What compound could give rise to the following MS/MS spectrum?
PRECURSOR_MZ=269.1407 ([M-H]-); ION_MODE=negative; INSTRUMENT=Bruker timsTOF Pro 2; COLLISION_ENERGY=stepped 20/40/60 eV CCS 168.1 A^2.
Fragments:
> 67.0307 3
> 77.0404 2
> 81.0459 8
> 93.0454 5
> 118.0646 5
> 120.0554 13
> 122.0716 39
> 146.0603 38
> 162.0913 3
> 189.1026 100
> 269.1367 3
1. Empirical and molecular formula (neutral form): C15H18N4O
2. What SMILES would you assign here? c1ncn2c1CN(C(=O)NC(C)c1ccccc1)CC2
